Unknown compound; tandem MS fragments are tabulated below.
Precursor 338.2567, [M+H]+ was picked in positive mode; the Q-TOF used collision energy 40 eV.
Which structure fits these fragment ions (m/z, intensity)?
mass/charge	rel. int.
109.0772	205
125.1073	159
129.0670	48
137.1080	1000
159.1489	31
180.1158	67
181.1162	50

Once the [M+H]+ adduct is accounted for, M = 338.2567 - 1.0073 = 337.2494 Da.
We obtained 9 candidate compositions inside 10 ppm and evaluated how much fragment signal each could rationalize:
C14H32FN5O3 +1.5 ppm, 19%
C17H31N5O2 +4.9 ppm, 97%
C14H35N5O2S -5.1 ppm, 10%
C12H29F2N9 -5.9 ppm, 12%
C22H31N3 -7.0 ppm, 87%
The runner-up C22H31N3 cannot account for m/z 180.1158, which C17H31N5O2 explains as C9H14N3O+.
Of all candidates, C17H31N5O2 explains the product ions best (+4.9 ppm, RDBE 5).
Assign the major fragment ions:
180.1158 C9H14N3O+, loss of C8H18N2O
137.1080 C8H13N2+, loss of C9H19N3O2
129.0670 C5H9N2O2+, loss of C12H23N3
125.1073 C7H13N2+, loss of C10H19N3O2
109.0772 C6H9N2+, loss of C11H23N3O2
Our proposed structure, CCN(CC(=O)NC(C)(C)C)C(=O)NCc1c(C)nn(CC)c1C, matches the formula C17H31N5O2.
